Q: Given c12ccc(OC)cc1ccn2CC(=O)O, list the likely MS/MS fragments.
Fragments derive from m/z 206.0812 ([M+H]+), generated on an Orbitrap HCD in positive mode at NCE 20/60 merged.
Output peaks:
* 91.054  0.096
* 104.050  0.253 C7H6N+
* 117.058  0.595 C8H7N+
* 132.045  0.537 C8H6NO+
* 145.053  0.106 C9H7NO+
* 147.068  0.207 C9H9NO+
* 160.076  1.000 C10H10NO+
* 206.081  0.789 C11H12NO3+
